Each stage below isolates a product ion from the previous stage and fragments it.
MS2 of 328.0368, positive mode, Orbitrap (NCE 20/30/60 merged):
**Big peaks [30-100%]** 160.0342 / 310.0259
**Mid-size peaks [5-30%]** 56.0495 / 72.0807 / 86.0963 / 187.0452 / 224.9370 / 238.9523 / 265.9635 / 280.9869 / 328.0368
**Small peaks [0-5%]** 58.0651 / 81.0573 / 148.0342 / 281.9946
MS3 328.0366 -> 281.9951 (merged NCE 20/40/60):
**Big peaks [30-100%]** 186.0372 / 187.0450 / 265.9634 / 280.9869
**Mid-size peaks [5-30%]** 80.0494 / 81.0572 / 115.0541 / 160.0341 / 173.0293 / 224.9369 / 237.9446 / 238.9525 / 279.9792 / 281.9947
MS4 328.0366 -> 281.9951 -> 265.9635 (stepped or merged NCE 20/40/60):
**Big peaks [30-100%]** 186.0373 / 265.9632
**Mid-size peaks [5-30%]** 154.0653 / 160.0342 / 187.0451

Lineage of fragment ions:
C14H19BrNOS+ -(C2H6O)-> C12H13BrNS+ -(CH4)-> C11H9BrNS+
- Which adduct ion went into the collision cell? [M+H]+
- MolecularFormula: C14H18BrNOS
- Please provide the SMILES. CCN(CC)CC(O)c1cc2cc(Br)ccc2s1
